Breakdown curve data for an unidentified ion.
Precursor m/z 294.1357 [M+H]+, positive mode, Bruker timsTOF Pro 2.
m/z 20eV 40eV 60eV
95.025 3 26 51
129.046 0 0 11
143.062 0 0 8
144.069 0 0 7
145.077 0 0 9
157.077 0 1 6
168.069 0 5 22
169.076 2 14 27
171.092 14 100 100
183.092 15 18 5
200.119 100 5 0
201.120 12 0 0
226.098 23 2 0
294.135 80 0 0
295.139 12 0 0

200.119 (C12H14N3+) is most intense at low collision energy but is overtaken by 171.092 (C11H11N2+) at high collision energy.
- Top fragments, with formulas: 226.098 C13H12N3O+; 200.119 C12H14N3+; 183.092 C12H11N2+; 171.092 C11H11N2+; 169.076 C11H9N2+; 168.069 C11H8N2+; 129.046 C8H5N2+; 95.025 C4H3N2O+
- What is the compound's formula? C16H15N5O
- SMILES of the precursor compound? O=C(c1cn[nH]c1)N1CCC(c2ccc3cccnc3n2)C1
